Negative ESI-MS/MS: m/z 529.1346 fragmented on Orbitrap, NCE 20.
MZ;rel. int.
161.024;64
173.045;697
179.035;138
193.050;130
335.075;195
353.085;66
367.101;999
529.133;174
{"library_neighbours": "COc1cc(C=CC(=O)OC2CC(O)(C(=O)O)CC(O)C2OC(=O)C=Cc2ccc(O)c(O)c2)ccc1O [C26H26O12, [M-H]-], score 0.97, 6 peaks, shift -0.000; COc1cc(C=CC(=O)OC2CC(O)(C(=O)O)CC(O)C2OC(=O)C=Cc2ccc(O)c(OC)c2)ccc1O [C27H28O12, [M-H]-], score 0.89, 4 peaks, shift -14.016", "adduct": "[M-H]-", "formula": "C26H26O12", "precursor_ion": "C26H25O12-", "fragments": "367.101 C17H19O9-, 335.075 C16H15O8-, 173.045 C7H9O5-", "class": "Alcohols and polyols", "smiles": "C1(O)CC(O)(C(=O)O)CC(OC(=O)C=Cc2ccc(O)c(O)c2)C1OC(=O)C=Cc1ccc(OC)c(O)c1"}
